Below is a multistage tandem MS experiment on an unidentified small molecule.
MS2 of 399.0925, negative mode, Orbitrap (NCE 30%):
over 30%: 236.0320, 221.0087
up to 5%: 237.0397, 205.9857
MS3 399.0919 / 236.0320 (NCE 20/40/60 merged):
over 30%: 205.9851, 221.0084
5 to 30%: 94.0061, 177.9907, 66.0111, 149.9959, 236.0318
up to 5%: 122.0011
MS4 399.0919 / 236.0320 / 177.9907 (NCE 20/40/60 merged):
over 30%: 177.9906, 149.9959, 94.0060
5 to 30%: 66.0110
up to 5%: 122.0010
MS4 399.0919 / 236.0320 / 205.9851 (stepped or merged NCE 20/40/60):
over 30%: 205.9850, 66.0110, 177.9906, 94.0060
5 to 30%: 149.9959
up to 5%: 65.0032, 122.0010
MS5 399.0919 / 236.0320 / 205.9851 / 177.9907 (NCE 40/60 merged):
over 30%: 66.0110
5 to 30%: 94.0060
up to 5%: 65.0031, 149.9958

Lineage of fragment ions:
C17H19O11-, minus C6H11O5 gives C11H8O6-, minus C3H6O gives C8H2O5-
C17H19O11-, minus C6H11O5 gives C11H8O6-, minus C2H6 gives C9H2O6-, minus CO gives C8H2O5-
1. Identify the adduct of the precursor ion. [M-H]-
2. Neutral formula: C17H20O11
3. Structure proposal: COc1c(OC2OC(CO)C(O)C(O)C2O)c(OC)c2oc(=O)ccc2c1O
4. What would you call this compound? 5-Hydroxyisofraxidin 7-beta-D-Glucoside
